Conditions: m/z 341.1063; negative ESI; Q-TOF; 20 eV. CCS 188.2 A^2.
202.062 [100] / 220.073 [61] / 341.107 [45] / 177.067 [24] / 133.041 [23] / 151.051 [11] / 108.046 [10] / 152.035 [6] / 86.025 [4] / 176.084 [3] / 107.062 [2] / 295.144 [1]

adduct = [M-H]-
neutral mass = 342.1128
formula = C17H15FN4O3
groups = amide; benzene ring; pyridine; aryl fluoride
smiles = Cc1ccc(C(=O)NC(C)c2nc(-c3cccc(F)c3)no2)c(=O)[nH]1
